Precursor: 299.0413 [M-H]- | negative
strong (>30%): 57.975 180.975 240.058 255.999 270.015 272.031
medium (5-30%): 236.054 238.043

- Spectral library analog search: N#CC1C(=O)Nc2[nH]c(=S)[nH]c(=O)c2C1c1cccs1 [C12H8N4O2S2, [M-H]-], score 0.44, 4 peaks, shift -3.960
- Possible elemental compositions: C16H13ClN2S (-0.7 ppm), C14H15ClFO2P (+1.2 ppm), C14H9FN4OS (+1.6 ppm), C13H14ClFN2OS (-4.5 ppm); 29 CHNOPSFCl formulas within 5 ppm
- Molecular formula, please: C16H13ClN2S
- Identify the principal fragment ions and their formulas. 272.031 C15H11ClNS-, 255.999 C14H7ClNS-, 240.058 C15H11ClN-, 180.975 C8H4ClNS-, 57.975 CNS-
- Structure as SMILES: Cc1ccccc1C1=NCC(=S)Nc2ccc(Cl)cc21
- Instrument: Orbitrap ID-X
- CE: NCE 60%
